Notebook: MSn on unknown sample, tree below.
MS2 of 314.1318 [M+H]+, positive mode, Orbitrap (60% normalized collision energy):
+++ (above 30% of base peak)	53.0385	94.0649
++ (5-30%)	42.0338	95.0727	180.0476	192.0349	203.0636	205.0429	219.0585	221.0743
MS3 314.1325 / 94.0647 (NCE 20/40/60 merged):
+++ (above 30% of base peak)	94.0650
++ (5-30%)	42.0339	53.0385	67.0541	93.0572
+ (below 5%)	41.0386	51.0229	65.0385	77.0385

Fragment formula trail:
C17H20N3OS+, minus C11H12N2OS gives C6H8N+
1. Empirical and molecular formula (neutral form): C17H19N3OS
2. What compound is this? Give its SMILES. Cc1ccc(C)n1-n1c(C)nc2sc3c(c2c1=O)CCCC3
